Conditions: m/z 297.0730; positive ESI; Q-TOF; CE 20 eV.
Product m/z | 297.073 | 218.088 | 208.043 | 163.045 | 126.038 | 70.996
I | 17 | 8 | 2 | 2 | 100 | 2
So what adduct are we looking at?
[M+H]+
neutral_monoisotopic_mass:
296.0653
Formulas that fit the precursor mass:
C13H16N2O2S2 (+1.4 ppm), C8H8F4N6O2 (+4.2 ppm), C10H14F2N2O4S (+5.0 ppm), C17H12O5 (-9.3 ppm); 59 CHNOPSFCl formulas within 10 ppm
State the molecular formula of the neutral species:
C13H16N2O2S2
Formula, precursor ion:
C13H17N2O2S2+
Which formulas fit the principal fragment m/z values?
218.088 C12H14N2S+; 126.038 C6H8NS+
Tentative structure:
CCc1nc(CNc2ccccc2S(C)(=O)=O)cs1
So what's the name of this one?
N-[(2-ethyl-1,3-thiazol-4-yl)methyl]-2-methanesulfonylaniline
